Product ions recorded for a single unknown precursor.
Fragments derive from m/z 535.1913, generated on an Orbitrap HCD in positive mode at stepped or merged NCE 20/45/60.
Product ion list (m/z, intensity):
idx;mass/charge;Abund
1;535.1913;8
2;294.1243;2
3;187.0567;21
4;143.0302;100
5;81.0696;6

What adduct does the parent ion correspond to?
[M+H]+
Exact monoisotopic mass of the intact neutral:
534.1827
Main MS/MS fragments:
187.0567 C9H9F2O2+, 143.0302 C7H5F2O+
m/z 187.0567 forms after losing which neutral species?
C18H16N6O2
Give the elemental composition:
C27H24F2N6O4
Any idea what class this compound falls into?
Indazoles
Functional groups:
alcohol, methoxy, aniline nitrogen, benzene ring, pyridine, pyrazole, pyrimidine
Output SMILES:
COc1cnccc1Nc1nc(-c2nn(Cc3c(F)cc(OCCO)cc3F)c3ccccc23)ncc1OC
